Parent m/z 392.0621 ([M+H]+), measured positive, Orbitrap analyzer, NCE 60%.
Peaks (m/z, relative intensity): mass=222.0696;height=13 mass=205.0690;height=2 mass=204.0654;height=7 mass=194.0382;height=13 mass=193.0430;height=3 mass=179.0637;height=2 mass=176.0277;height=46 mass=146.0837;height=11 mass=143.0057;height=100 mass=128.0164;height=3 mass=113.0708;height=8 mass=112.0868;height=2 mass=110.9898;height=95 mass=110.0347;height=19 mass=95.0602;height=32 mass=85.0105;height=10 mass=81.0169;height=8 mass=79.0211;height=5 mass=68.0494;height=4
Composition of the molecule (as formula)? C18H15ClFN3O2S. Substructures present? amide; benzene ring; pyrrolidine; thiophene; aryl fluoride; aryl chloride. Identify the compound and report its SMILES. O=C(Cc1c(F)cccc1Cl)N1CCC(c2noc(-c3ccsc3)n2)C1.
